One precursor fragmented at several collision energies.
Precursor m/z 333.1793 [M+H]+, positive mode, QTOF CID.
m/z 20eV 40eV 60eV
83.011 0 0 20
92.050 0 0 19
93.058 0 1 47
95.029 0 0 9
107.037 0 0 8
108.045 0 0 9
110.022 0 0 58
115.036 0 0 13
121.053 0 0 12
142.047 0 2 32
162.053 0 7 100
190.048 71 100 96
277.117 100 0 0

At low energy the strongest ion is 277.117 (C12H16F3N2O2+), but at high energy 162.053 (C7H7F3N+) outgrows it.
- Interpreted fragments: 277.117 C12H16F3N2O2+; 190.048 C8H7F3NO+; 162.053 C7H7F3N+; 142.047 C7H6F2N+; 121.053 C7H7NO+; 93.058 C6H7N+; 92.050 C6H6N+; 83.011 C2H2F3+
- What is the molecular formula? C16H23F3N2O2
- Tentative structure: CC1(C)CC(NCc2ccc(OCC(F)(F)F)nc2)C(C)(C)O1
